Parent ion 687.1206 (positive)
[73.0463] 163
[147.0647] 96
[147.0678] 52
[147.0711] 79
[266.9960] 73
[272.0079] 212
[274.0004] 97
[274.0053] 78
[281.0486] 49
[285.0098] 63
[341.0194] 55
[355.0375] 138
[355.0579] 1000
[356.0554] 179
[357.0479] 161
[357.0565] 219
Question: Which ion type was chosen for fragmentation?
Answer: [2M+Na]+
Question: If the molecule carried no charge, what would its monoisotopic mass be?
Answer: 332.0652
Question: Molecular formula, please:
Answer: C13H12ClF3N4O
Question: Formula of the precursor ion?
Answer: C26H24Cl2F6N8NaO2+
Question: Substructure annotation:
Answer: amide, benzene ring, trifluoromethyl, aryl chloride
Question: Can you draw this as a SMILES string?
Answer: CC(=O)N(C)Cc1cn(-c2cc(C(F)(F)F)ccc2Cl)nn1
Question: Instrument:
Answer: Bruker timsTOF Pro 2
Question: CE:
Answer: 60 eV
Question: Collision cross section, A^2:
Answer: 240.4
